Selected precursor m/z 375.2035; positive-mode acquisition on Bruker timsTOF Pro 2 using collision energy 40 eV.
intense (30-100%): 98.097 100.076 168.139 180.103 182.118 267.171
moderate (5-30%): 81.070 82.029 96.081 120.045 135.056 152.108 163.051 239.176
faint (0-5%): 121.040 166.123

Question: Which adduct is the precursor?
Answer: [M+H]+
Question: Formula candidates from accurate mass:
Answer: C16H27FN4O5 (-0.9 ppm), C19H26N4O4 (+2.2 ppm), C18H29F2N2O2P (+7.4 ppm), C16H27F5N2O2 (-8.1 ppm); 64 CHNOPSFCl formulas within 10 ppm
Question: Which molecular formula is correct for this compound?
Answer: C19H26N4O4
Question: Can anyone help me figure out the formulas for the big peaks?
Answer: 182.118 C10H16NO2+, 180.103 C10H14NO2+, 168.139 C10H18NO+, 163.051 C8H7N2O2+, 152.108 C9H14NO+, 120.045 C7H6NO+, 100.076 C5H10NO+, 98.097 C6H12N+
Question: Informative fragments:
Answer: 100.076 = methylene-morpholinium
Question: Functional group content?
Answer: amide, tertiary amine, piperidine, morpholine, furan
Question: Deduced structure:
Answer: O1CCN(CC2CCN(C(=O)CCc3nc(-c4ccco4)no3)CC2)CC1
Question: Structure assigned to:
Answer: 3-[3-(furan-2-yl)-1,2,4-oxadiazol-5-yl]-1-{4-[(morpholin-4-yl)methyl]piperidin-1-yl}propan-1-one
